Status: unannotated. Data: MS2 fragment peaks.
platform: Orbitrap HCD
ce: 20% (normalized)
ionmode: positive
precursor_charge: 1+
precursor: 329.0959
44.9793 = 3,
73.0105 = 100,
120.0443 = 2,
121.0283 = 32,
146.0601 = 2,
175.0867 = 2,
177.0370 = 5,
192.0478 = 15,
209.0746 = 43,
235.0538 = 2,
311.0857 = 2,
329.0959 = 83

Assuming [M+H]+, subtracting the adduct gives 329.0959 - 1.0073 = 328.0886 Da for the neutral.
We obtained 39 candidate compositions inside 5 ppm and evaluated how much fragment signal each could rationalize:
C8H18FN6O3PS +1.1 ppm, 100%
C17H16N2O3S +1.4 ppm, 100%
C14H17FN2O4S -2.1 ppm, 100%
C11H17N6O2PS +4.5 ppm, 99%
Result: C17H16N2O3S (+1.4 ppm, RDBE 11). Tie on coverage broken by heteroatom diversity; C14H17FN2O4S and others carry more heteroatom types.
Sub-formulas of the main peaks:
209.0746 C10H13N2OS+, loss of C7H4O2
192.0478 C10H10NOS+, loss of C7H7NO2
177.0370 C10H9OS+, loss of C7H8N2O2
121.0283 C7H5O2+, loss of C10H12N2OS
73.0105 C3H5S+, loss of C14H12N2O3
Here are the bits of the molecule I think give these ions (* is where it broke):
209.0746 *NN=Cc1cccc(OC2CSC2)c1
192.0478 *N=Cc1cccc(OC2CSC2)c1
121.0283 *C(=O)c1ccccc1O
73.0105 *C1CSC1
Solution: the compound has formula C17H16N2O3S and SMILES O=C(NN=Cc1cccc(OC2CSC2)c1)c1ccccc1O.
